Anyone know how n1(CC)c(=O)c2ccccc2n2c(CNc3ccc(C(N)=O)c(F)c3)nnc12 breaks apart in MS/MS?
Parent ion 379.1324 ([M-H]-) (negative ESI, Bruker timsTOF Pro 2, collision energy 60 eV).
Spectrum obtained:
185.0471:100[C9H5N4O-] 66.0104:29 142.0409:13 117.0460:9[C7H5N2-] 69.0465:8 156.0444:5
